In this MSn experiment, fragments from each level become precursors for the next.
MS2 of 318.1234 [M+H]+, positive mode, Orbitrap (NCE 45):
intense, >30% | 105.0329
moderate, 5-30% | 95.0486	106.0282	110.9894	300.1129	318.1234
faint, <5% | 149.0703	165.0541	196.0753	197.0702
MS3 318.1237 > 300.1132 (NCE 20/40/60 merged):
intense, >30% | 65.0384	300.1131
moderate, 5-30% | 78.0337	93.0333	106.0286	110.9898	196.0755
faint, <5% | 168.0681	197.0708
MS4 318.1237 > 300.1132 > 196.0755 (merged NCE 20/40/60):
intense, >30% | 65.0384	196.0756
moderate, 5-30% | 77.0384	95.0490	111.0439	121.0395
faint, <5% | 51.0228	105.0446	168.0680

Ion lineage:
C19H16N3O2+ -(H2O)-> C19H14N3O+ -(C6H4N2)-> C13H10NO+
Question: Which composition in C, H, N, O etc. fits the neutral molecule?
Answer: C19H15N3O2
Question: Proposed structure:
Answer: O=C(Nc1ccc(NC(=O)c2cccnc2)cc1)c1ccccc1
